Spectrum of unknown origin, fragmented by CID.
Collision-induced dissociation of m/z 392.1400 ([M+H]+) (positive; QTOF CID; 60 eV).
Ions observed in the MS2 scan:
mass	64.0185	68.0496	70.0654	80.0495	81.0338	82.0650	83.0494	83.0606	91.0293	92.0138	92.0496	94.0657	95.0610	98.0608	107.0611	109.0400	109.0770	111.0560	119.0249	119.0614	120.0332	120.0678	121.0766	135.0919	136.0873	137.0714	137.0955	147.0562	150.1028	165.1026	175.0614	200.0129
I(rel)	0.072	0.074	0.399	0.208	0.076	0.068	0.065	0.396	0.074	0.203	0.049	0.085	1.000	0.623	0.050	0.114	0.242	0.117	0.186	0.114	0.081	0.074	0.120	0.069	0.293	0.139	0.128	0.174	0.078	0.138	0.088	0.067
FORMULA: C17H21N5O4S
SMILES: CCc1noc2ncc(S(=O)(=O)NC3CCCOC3c3cnn(C)c3)cc12
